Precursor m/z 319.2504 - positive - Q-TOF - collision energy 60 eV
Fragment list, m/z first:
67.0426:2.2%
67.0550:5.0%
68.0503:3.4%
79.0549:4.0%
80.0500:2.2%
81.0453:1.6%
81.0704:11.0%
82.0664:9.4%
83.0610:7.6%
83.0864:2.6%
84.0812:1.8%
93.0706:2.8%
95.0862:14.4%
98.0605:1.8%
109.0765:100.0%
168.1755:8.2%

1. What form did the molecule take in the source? [M+H]+
2. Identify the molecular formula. C18H30N4O
3. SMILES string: CC(NC(=O)N1CCCC2(CCCCC2)CC1)c1ccn(C)n1
